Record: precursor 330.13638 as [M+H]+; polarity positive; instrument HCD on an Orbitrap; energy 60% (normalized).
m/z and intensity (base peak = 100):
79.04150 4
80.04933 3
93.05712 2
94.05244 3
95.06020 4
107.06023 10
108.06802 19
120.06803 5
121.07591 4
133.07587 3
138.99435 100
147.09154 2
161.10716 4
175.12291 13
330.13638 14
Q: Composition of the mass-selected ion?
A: C18H21ClN3O+
Q: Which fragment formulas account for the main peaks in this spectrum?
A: 175.12291 C11H15N2+; 138.99435 C7H4ClO+; 120.06803 C7H8N2+; 108.06802 C6H8N2+; 107.06023 C6H7N2+
Q: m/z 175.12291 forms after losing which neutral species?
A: C7H6ClNO
Q: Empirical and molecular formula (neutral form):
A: C18H20ClN3O
Q: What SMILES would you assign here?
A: O=C(NCC1CCN(c2ccncc2)CC1)c1ccccc1Cl
